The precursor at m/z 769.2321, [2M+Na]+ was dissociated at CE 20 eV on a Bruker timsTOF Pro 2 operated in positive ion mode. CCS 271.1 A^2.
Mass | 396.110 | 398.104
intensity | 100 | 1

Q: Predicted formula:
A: C17H19N5O3S
Q: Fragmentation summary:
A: 396.110 C17H19N5NaO3S+
